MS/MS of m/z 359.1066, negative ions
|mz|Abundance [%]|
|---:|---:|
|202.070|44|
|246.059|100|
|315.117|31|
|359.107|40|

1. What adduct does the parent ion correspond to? [M-H]-
2. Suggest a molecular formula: C18H20N2O4S
3. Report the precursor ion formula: C18H19N2O4S-
4. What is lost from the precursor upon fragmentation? CO2 (carbon dioxide) to 315.117
5. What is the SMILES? c1(-c2nc(C(=O)N3CCOCC3C(=O)O)cs2)ccc(C(C)C)cc1
6. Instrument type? Bruker timsTOF Pro 2
7. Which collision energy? 20 eV
8. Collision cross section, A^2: 257.2
